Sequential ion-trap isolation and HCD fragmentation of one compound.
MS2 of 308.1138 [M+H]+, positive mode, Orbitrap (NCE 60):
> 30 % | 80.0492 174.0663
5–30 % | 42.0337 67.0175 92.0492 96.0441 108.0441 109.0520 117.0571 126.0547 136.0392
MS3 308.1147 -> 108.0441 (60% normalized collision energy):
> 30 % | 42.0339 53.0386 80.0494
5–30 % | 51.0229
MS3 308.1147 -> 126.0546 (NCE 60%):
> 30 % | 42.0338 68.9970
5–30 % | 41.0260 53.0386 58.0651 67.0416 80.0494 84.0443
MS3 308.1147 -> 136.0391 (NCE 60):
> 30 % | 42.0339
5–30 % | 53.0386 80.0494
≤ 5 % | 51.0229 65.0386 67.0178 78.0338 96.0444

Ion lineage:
C16H14N5O2+ -(C10H8N4O)-> C6H6NO+
Q: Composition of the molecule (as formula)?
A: C16H13N5O2
Q: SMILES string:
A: Cn1nc2ccccc2c1-c1noc(-c2ccn(C)c(=O)c2)n1
